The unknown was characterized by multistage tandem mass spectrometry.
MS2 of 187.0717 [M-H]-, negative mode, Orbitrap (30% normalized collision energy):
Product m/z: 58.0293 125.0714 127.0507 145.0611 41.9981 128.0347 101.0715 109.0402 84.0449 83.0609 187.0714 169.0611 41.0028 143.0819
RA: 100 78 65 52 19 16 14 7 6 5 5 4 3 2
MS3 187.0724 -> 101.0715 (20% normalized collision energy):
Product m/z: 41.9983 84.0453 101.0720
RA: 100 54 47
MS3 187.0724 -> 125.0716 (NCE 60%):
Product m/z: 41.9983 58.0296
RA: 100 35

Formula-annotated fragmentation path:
C7H11N2O4- -(C3H2O3)-> C4H9N2O-
C7H11N2O4- -(CH2O3)-> C6H9N2O-
1. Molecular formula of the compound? C7H12N2O4
2. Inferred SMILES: CC(=O)NC(CCC(N)=O)C(=O)O
3. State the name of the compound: N-Acetyl-L-glutamine
